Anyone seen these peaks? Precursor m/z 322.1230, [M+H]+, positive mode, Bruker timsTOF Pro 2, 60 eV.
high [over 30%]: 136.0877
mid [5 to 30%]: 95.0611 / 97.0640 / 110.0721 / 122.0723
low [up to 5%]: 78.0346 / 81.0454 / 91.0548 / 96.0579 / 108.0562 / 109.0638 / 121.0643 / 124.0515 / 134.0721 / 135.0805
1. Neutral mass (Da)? 321.1147
2. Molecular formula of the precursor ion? C15H20N3O3S+
3. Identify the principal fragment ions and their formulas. 136.0877 C7H10N3+, 122.0723 C6H8N3+, 110.0721 C5H8N3+
4. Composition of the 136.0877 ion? C7H10N3+
5. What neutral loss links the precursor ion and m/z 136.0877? C8H10O3S
6. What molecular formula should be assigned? C15H19N3O3S
7. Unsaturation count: 8
8. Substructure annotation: benzene ring
9. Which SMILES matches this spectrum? Cc1ccc(OCc2nnc3n2CCS(=O)(=O)CC3)cc1C
